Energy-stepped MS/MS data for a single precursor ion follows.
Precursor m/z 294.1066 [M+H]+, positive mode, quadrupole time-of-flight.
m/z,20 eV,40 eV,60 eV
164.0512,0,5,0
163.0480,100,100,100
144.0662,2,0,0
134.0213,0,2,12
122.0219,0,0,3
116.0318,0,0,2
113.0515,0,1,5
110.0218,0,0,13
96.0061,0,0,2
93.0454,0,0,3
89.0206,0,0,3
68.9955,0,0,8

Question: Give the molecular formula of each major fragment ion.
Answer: 163.0480 C6H6F3N2+; 134.0213 C5H3F3N+
Question: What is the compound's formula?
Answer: C11H14F3N3O3
Question: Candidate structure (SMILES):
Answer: CC(C(=O)O)C(=O)N(C)Cc1cn(C)nc1C(F)(F)F
